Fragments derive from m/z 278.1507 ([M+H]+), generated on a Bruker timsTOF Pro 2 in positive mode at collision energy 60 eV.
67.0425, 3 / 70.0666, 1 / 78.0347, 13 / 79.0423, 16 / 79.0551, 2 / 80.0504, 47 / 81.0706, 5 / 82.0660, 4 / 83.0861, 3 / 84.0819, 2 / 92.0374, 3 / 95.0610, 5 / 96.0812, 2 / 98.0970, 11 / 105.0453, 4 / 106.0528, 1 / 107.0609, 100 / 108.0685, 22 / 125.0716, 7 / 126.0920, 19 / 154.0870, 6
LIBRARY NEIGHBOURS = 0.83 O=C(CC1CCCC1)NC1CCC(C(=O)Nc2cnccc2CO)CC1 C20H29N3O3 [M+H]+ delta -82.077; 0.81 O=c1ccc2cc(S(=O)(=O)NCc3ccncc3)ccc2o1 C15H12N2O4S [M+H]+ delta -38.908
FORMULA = C14H19N3O3
GROUPS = amide; lactam; alcohol; pyridine
SMILES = O=C(CC1CCCCNC1=O)Nc1cnccc1CO
